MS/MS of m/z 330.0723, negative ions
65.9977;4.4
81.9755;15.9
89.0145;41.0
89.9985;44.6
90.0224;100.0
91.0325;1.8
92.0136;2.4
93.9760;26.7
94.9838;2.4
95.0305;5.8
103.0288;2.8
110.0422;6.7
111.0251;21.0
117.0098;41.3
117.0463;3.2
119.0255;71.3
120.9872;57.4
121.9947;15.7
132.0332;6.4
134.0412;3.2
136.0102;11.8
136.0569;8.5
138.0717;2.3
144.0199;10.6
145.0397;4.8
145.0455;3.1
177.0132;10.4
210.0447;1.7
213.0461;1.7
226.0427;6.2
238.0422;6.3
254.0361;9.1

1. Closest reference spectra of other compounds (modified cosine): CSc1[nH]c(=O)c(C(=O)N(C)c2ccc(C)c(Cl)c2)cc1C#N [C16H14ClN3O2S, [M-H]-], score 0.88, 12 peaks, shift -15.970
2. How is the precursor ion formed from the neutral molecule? [M-H]-
3. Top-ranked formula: C16H14FN3O2S
4. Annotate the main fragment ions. 121.9947 C5H2N2S-; 119.0255 C6H3N2O-; 117.0098 C6HN2O-; 90.0224 C5H2N2-; 89.0145 C5HN2-
5. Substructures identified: amide; nitrile; thioether; benzene ring; pyridine; aryl fluoride
6. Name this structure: 5-cyano-N-ethyl-N-(4-fluorophenyl)-6-(methylsulfanyl)-2-oxo-1,2-dihydropyridine-3-carboxamide
7. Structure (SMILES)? CCN(C(=O)c1cc(C#N)c(SC)[nH]c1=O)c1ccc(F)cc1
8. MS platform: Bruker timsTOF Pro 2
9. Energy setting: 60 eV
10. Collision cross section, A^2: 174.1
